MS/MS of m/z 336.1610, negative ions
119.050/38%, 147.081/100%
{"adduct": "[M-H]-", "neutral_mass": "337.1678", "candidate_formulas": "C21H23NO3 (+1.4 ppm), C15H29Cl2N3O (-1.5 ppm), C13H24F5NO3 (+1.9 ppm); 17 CHNOPSFCl formulas within 5 ppm", "formula": "C21H23NO3", "precursor_ion": "C21H22NO3-", "fragments": "147.081 C10H11O-; 119.050 C8H7O-", "smiles": "COc1cccc(C2(NC(=O)C3CCCc4c(O)cccc43)CC2)c1", "instrument": "Orbitrap ID-X", "collision_energy": "NCE 45%"}
